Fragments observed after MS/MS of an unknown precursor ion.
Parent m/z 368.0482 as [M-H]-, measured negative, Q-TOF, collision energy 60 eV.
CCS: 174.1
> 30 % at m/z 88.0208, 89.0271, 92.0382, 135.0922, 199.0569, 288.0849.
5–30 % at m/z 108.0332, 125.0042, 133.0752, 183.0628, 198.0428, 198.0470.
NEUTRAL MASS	369.0550
PRECURSOR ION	C15H15ClN3O4S-
FRAGMENTS	135.0922 C8H11N2-; 133.0752 C8H9N2-; 92.0382 C5H4N2-; 89.0271 C6H3N-; 88.0208 C6H2N-
FORMULA	C15H16ClN3O4S
RDBE	9
GROUPS	carboxylic acid; aniline nitrogen; sulfonamide; benzene ring; imidazole; aryl chloride
SMILES	CC1CCCc2nc(S(=O)(=O)Nc3ccc(Cl)c(C(=O)O)c3)cn21
